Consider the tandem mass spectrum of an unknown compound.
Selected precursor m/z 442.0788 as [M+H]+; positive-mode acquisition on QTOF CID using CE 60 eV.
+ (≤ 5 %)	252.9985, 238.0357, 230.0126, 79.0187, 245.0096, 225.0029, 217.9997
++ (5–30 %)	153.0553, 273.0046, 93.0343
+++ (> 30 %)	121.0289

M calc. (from [M+H]+): 442.0788 - 1.0073 = 441.0715 Da
Formula: C19H15ClF3N3O4, +2.7 ppm, RDBE 12 (one of 304 candidates at 10 ppm).
Fragment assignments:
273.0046 C11H5ClF3N2O+, loss of C8H11NO3
121.0289 C7H5O2+, loss of C12H11ClF3N3O2
Fragmentation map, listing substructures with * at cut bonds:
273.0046 *C(=O)c1cnn(-c2cccc(Cl)c2)c1C(F)(F)F
121.0289 *Cc1cc(C(*)=O)c(C)o1
So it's COC(=O)c1cc(CNC(=O)c2cnn(-c3cccc(Cl)c3)c2C(F)(F)F)oc1C, which fits C19H15ClF3N3O4.
